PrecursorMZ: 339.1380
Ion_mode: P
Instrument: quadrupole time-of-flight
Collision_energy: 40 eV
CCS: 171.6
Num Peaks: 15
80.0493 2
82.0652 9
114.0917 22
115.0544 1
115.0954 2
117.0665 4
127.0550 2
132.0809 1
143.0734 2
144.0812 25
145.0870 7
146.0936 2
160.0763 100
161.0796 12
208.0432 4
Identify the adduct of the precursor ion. [M+H]+. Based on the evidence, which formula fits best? C16H22N2O4S. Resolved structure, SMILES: COC1CC(CO)N(S(=O)(=O)c2c(C)n(C)c3ccccc23)C1.
